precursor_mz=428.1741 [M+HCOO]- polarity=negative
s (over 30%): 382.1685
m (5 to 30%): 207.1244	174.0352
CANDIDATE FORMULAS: C20H22FN5O2 (+0.4 ppm), C17H23F2N5O3 (-2.6 ppm), C23H21N5O (+3.4 ppm); 33 CHNOPSFCl formulas within 5 ppm
FORMULA: C20H22FN5O2
NEUTRAL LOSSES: CH2O2 (formic acid from the adduct) to 382.1685
SMILES: CC(=O)Nc1cn[nH]c1C1CCCN(C(=O)Cc2c[nH]c3cc(F)ccc23)C1
INSTRUMENT: Orbitrap ID-X
COLLISION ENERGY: 20% (normalized)
